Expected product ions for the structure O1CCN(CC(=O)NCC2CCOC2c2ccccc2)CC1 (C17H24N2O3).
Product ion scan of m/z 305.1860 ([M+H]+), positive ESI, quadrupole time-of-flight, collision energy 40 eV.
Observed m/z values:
100.076 100
128.063 6
143.086 3
CCS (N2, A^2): 171.2
